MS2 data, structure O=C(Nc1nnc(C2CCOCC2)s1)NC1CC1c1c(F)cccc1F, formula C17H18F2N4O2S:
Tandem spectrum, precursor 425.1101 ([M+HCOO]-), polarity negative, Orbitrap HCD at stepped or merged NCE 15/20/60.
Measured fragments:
s (over 30%): 57.9754, 72.9863, 184.0545 [C7H10N3OS-], 379.1041 [C17H17F2N4O2S-]
m (5 to 30%): 41.9983 [CNO-]
